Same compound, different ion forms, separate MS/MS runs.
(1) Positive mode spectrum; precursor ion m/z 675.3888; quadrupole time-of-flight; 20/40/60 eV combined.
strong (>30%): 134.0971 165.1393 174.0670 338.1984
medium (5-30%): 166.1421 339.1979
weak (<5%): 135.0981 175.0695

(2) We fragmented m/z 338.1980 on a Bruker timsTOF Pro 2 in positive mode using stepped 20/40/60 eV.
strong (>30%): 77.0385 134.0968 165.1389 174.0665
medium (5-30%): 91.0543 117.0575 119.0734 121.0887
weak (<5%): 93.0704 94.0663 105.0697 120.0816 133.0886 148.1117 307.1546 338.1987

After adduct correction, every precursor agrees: 337.1908 from 675.3888 as [2M+H]+; 337.1907 from 338.1980 as [M+H]+.
1. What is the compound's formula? C19H23N5O
2. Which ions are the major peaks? from the [2M+H]+ precursor, 338.1984 C19H24N5O+, 174.0670 C9H8N3O+, 165.1393 C10H17N2+, 134.0971 C9H12N+
3. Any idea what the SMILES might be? c1(N(C)C)cccc(CN(C)Cc2c(O)nnn2-c2ccccc2)c1
4. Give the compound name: 5-[({[3-(dimethylamino)phenyl]methyl}(methyl)amino)methyl]-1-phenyl-1H-1,2,3-triazol-4-ol
